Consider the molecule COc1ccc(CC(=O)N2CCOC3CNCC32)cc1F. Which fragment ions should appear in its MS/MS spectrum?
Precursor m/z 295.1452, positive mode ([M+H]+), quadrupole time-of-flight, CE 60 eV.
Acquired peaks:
68.0493=7 = C4H6N+
77.0385=32 = C6H5+
86.0599=2 = C4H8NO+
91.0542=6 = C7H7+
94.0649=5 = C6H8N+
95.0286=3 = C6H4F+
96.0369=18 = C6H5F+
100.0759=3 = C5H10NO+
105.0337=18 = C7H5O+
109.0449=11 = C7H6F+
112.0757=5 = C6H10NO+
124.0324=8 = C7H5FO+
129.1034=3 = C6H13N2O+
139.0557=100 = C8H8FO+
